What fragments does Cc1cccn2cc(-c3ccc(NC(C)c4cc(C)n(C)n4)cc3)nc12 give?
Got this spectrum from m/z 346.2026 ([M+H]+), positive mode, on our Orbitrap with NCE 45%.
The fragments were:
x: [98.096, 123.091, 126.091, 133.076, 196.099, 223.111, 224.118]
intensity: [4, 100, 25, 4, 3, 43, 27]
